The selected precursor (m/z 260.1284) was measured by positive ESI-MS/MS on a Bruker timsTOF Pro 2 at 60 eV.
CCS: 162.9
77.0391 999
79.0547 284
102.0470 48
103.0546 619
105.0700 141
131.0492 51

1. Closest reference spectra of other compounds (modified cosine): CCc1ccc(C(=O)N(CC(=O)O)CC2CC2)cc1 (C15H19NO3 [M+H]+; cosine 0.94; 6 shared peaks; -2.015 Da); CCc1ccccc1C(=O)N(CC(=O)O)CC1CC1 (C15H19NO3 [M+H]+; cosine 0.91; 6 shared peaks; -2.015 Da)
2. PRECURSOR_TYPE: [M+H]+
3. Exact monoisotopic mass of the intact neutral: 259.1208
4. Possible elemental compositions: C7H19ClFN5O2 (0.0 ppm), C15H17NO3 (+1.1 ppm), C9H18N5O2P (+5.1 ppm), C13H14FN5 (-8.5 ppm); 13 CHNOPSFCl formulas within 10 ppm
5. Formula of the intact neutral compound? C15H17NO3
6. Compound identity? 4-{2-[(cyclopent-3-en-1-yl)formamido]ethyl}benzoic acid
7. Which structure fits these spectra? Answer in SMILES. O=C(O)c1ccc(CCNC(=O)C2CC=CC2)cc1
